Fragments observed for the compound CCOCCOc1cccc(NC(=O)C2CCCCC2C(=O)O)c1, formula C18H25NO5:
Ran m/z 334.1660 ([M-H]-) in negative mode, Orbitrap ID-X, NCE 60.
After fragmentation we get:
{"moz": [107.037, 108.045, 109.065, 125.061, 134.024, 134.060, 153.055, 180.102, 288.160], "h": [100, 27, 35, 3, 64, 6, 13, 26, 6], "annotation": ["C6H5NO-", "C6H6NO-", "C7H9O-", "C7H9O2-", "C7H4NO2-", "C8H8NO-", "C8H9O3-", "C10H14NO2-", "C17H22NO3-"]}
